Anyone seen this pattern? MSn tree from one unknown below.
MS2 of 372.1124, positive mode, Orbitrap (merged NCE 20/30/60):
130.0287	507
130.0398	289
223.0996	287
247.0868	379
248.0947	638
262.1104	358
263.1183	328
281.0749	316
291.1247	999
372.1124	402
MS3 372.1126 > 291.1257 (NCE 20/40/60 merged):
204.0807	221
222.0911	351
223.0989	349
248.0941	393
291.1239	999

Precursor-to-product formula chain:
C17H18N5O3S+ -(H3NO2S)-> C17H15N4O+
Ionized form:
[M+H]+
Top-ranked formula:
C17H17N5O3S
Canonical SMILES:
Cc1cc(S(N)(=O)=O)cc(NC(=O)c2cccc(-n3ccnn3)c2)c1C
